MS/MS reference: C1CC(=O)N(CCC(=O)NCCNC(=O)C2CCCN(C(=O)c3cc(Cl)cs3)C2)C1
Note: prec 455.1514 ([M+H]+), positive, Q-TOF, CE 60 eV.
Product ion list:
>30%: 98.061 144.951. 5-30%: 70.066 140.071. <5%: 97.076.
